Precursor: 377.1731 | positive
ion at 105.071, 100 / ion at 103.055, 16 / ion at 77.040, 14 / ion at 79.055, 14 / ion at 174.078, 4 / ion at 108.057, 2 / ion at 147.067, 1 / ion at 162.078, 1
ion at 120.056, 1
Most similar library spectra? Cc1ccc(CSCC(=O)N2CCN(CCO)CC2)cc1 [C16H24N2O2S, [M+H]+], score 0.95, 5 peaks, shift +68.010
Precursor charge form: [M+H]+
Exact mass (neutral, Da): 376.1648
Composition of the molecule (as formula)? C20H20N6O2
What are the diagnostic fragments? 77.040 = phenyl
SMILES: N(C(=O)C1CCC(=O)N1Cc1ccc(C)cc1)c1cnn(-c2ncccn2)c1
MS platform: Bruker timsTOF Pro 2
Which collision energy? 60 eV
Collision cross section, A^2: 187.5
